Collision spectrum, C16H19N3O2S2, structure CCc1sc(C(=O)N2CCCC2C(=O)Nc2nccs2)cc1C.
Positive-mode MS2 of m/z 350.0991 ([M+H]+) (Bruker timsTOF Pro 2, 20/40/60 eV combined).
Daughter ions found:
Intense [over 30%] at m/z 153.037 [C8H9OS+].
Moderate [5 to 30%] at m/z 155.034 222.095 [C12H16NOS+] 250.090 [C13H16NO2S+].
Faint [up to 5%] at m/z 91.054 105.034 110.019 [C6H6S+] 138.014.
CCS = 183.7
